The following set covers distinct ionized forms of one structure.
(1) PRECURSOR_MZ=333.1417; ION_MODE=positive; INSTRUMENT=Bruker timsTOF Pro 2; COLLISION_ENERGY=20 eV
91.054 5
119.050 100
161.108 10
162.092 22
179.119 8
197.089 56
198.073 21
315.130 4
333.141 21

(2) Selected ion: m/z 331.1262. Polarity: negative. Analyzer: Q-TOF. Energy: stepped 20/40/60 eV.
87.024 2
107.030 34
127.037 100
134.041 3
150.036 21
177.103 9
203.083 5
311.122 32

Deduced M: 332.1344 from 333.1417 as [M+H]+; 332.1335 from 331.1262 as [M-H]-.
Q: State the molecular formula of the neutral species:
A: C18H18F2N2O2
Q: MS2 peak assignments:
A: from the [M+H]+ precursor, 315.130 C18H17F2N2O+, 198.073 C10H10F2NO+, 197.089 C10H11F2N2+, 119.050 C8H7O+, 91.054 C7H7+
Q: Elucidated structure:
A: C(CNC(=O)Cc1cc(F)ccc1F)NC(=O)c1cccc(C)c1
